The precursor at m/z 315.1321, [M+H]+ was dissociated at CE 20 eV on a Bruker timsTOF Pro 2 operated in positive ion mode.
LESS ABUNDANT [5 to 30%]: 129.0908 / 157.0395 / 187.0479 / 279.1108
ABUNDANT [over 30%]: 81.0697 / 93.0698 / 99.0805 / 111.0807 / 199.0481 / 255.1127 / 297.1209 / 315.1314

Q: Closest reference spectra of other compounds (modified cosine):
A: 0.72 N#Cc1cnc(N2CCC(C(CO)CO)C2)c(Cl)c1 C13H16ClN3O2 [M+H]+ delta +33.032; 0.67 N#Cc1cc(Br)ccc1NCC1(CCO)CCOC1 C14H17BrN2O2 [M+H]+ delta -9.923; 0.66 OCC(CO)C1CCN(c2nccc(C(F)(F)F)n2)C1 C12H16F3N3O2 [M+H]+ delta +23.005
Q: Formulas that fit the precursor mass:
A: C15H17F3N2O2 (+1.9 ppm), C17H18N2O4 (-5.8 ppm), C17H24ClFS (-7.3 ppm); 47 CHNOPSFCl formulas within 10 ppm
Q: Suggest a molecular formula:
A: C15H17F3N2O2
Q: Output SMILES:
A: N#Cc1ccc(C(F)(F)F)c(NCC2(CCO)CCOC2)c1
